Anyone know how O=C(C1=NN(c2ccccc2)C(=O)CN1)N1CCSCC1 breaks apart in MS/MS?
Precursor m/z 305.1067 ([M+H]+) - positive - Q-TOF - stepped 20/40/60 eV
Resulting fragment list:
305.107/100 [C14H17N4O2S+] 130.032/65 [C5H8NOS+] 186.070/20 [C7H12N3OS+] 87.026/14 [C4H7S+] 92.050/13 [C6H6N+] 70.029/12 [C3H4NO+]
202.062/11 [C10H8N3O2+] 132.045/9 [C8H6NO+] 184.054/9 [C7H10N3OS+] 248.086/9 [C12H14N3OS+] 120.045/8 [C7H6NO+] 146.072/8 [C8H8N3+]
